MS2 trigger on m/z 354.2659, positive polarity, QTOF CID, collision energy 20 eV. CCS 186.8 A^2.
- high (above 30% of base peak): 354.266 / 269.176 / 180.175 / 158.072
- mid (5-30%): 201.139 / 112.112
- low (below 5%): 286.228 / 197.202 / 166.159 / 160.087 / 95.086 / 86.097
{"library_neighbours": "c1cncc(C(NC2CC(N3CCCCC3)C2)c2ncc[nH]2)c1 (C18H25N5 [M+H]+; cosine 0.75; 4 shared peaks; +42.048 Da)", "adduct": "[M+H]+", "candidate_formulas": "C21H31N5 (+1.9 ppm), C13H35N7O2S (+3.8 ppm), C17H37ClFN3O (-6.5 ppm), C14H36N5O3P (+8.6 ppm); 14 CHNOPSFCl formulas within 10 ppm", "formula": "C21H31N5", "fragments": "269.176 C16H21N4+, 180.175 C12H22N+, 158.072 C9H8N3+", "groups": "secondary amine; tertiary amine; pyridine; piperidine; imidazole", "smiles": "c1cncc(C(NCC2(N3CCCCC3)CCCCC2)c2ncc[nH]2)c1"}
